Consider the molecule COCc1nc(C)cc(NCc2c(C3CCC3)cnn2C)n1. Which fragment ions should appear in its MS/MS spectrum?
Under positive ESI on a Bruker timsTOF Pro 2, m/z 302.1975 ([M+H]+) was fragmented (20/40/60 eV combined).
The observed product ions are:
80.050:13%,93.045:5%,93.058:12%,94.066:16%,95.062:4%
105.045:13%,109.077:3%,121.076:100%,133.077:3%,134.081:3%
137.108:7%,149.108:40%,154.098:7%,166.098:25%,274.167:5%
302.198:99%
